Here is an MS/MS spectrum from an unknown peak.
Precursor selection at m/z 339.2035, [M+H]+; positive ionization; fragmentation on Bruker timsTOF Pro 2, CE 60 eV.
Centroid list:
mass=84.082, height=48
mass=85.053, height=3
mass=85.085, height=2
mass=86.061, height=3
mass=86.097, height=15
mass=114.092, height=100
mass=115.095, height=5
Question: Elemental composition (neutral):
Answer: C16H26N4O4
Question: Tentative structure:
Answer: CCN1CCOCC1C(=O)N1CC(OCc2nnc(C(C)C)o2)C1
